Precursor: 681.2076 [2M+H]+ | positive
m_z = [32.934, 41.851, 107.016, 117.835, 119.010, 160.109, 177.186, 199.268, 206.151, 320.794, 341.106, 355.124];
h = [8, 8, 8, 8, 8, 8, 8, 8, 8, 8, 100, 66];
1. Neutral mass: 340.1005
2. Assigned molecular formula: C14H17FN4O3S
3. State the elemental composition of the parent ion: C28H35F2N8O6S2+
4. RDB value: 8
5. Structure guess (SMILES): O=S(=O)(c1cccc(F)c1)N1CCCC(O)(Cn2ccnn2)C1
6. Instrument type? Bruker timsTOF Pro 2
7. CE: 20/40/60 eV combined
8. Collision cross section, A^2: 242.8
